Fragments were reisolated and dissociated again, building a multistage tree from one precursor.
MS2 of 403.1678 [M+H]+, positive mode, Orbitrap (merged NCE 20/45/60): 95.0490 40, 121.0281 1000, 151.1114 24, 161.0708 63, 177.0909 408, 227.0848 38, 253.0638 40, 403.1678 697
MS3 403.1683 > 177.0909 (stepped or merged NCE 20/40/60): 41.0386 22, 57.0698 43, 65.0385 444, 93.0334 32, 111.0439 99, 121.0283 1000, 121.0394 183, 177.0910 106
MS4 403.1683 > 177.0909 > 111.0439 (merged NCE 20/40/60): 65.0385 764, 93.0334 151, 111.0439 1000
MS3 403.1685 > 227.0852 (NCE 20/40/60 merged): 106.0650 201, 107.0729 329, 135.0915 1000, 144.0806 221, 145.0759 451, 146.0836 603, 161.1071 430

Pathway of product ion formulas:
C21H27N2O4S+ -(C10H14N2O2S)-> C11H13O2+
{"formula": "C21H26N2O4S", "smiles": "CCCCOc1ccc(C(=O)Nc2cc(N3CCCS3(=O)=O)ccc2C)cc1"}
